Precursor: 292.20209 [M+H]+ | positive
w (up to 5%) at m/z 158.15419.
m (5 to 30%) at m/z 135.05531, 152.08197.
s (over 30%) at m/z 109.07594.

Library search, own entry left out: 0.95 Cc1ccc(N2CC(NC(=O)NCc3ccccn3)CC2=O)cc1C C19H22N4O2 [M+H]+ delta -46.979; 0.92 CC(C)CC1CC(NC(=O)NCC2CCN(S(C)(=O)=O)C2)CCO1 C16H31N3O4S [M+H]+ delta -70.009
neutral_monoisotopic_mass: 291.1947
Formula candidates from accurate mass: C16H25N3O2 (+0.5 ppm), C11H26ClN7 (+3.4 ppm), C13H26FN3O3 (-3.5 ppm); 4 CHNOPSFCl formulas within 5 ppm
Empirical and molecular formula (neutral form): C16H25N3O2
Which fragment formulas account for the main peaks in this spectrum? 152.08197 C7H10N3O+; 135.05531 C7H7N2O+; 109.07594 C6H9N2+
Note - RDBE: 6
Molecular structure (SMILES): OCC(C)(NC(=O)Nc1ccncc1C)C1CCCCC1
Instrument: Orbitrap ID-X
CE: NCE 30
